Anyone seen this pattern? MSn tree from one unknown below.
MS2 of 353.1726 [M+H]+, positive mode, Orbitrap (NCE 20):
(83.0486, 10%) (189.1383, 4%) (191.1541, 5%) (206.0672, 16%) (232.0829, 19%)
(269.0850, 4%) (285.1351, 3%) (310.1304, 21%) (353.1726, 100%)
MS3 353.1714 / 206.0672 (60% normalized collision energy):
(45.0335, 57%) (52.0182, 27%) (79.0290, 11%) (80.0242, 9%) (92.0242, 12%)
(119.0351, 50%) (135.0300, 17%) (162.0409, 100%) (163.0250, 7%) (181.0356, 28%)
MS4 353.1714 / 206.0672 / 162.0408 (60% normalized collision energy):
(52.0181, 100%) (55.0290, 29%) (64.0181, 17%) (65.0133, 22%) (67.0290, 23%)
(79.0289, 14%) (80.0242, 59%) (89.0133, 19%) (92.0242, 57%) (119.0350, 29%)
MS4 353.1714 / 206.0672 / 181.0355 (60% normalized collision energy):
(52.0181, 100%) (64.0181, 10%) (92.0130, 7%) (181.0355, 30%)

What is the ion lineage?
C18H21N6O2+, minus C10H13N gives C8H8N5O2+, minus C2H4O gives C6H4N5O+
Give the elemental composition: C18H20N6O2. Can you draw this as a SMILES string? Cc1cccc(N2CCN(C(=O)c3[nH]nc4c(=O)[nH]cnc34)CC2)c1C.
